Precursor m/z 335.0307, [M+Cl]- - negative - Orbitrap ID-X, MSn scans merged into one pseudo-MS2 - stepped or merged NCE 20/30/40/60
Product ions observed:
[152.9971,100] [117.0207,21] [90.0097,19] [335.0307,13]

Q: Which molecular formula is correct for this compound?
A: C11H13ClN4O4
Q: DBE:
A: 7
Q: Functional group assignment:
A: alcohol; imidazole; pyrimidine; aryl chloride
Q: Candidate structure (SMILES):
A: CC1(O)C(O)C(CO)OC1n1cnc2c(Cl)ncnc21
